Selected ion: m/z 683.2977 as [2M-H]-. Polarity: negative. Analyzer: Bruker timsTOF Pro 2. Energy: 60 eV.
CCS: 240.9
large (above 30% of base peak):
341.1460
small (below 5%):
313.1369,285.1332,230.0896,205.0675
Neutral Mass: 342.1528
Formula: C13H17F3N8
Precursor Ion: C26H33F6N16-
Groups: piperidine; pyrimidine; trifluoromethyl
Smiles: CN(C)c1cc(C(F)(F)F)nc(N2CCCC(c3nnn[nH]3)C2)n1
